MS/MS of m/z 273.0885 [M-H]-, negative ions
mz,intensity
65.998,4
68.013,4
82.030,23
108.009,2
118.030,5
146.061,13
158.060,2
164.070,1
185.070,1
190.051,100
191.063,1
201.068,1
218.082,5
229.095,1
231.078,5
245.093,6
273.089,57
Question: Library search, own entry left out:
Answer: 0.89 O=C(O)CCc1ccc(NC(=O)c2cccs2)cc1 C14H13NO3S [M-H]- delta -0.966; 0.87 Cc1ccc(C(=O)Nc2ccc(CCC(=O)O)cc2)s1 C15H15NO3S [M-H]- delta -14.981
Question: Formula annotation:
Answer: C14H14N2O4
Question: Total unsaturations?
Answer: 9
Question: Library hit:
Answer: 3-{4-[2-(1,2-oxazol-3-yl)acetamido]phenyl}propanoic acid
Question: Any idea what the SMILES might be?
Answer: c1cc(CCC(=O)O)ccc1NC(=O)Cc1ccon1
Question: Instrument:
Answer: Bruker timsTOF Pro 2
Question: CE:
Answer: stepped 20/40/60 eV
Question: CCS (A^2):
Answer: 157.9
